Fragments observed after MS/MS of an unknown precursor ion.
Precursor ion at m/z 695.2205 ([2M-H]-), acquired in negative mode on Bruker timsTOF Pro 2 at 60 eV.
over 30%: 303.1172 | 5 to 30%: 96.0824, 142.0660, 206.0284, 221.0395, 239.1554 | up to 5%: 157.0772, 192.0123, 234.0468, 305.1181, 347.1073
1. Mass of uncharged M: 348.1144
2. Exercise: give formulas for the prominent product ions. 303.1172 C16H19N2O2S-, 206.0284 C10H8NO2S-, 96.0824 C6H10N-
3. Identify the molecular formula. C17H20N2O4S
4. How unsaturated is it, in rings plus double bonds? 9
5. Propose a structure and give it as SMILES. CCC1C(C(=O)O)CCN1S(=O)(=O)c1c(C)ccc2cccnc12
6. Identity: 2-ethyl-1-[(7-methylquinolin-8-yl)sulfonyl]pyrrolidine-3-carboxylic acid
